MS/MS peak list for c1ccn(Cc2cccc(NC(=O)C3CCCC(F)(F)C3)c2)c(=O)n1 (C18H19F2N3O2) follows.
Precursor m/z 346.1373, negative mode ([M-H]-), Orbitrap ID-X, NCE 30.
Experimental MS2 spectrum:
strong (>30%): 200.0823 326.1307
medium (5-30%): 95.0247 346.1368
weak (<5%): 41.9981 228.0771 306.1240
